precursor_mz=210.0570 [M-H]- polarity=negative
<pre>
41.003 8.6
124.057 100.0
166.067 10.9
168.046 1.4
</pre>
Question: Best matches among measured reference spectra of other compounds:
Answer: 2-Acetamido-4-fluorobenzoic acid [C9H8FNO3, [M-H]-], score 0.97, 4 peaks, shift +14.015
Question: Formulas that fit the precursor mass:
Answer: C8H12F3NS (+0.1 ppm), C10H10FNO3 (-0.9 ppm), C6H9N7S (+1.2 ppm), C5H11ClFN5O (+3.1 ppm), C13H9NO2 (+4.5 ppm); 6 CHNOPSFCl formulas within 5 ppm
Question: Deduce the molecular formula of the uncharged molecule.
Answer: C10H10FNO3
Question: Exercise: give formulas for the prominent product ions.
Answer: 166.067 C9H9FNO-; 124.057 C7H7FN-; 41.003 C2HO-
Question: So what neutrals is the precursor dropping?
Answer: CO2 (carbon dioxide) to 166.067
Question: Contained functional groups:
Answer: carboxylic acid, amide, benzene ring, aryl fluoride
Question: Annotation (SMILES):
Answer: CC(=O)N(C)c1c(F)cccc1C(=O)O
Question: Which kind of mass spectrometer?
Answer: Orbitrap ID-X
Question: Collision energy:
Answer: NCE 20
